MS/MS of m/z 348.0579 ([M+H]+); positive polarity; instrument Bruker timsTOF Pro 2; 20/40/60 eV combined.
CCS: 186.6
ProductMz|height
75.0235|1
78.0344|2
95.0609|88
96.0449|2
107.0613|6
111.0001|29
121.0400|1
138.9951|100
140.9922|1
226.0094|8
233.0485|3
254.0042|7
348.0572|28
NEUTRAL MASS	347.0495
PRECURSOR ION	C16H15ClN3O2S+
FRAGMENTS	138.9951 C7H4ClO+, 111.0001 C6H4Cl+, 95.0609 C5H7N2+
FORMULA	C16H14ClN3O2S
RDBE	11
GROUPS	amide, thioether, benzene ring, pyridine, aryl chloride
SMILES	O=C(Nc1ccncc1)C1CSCN1C(=O)c1ccc(Cl)cc1
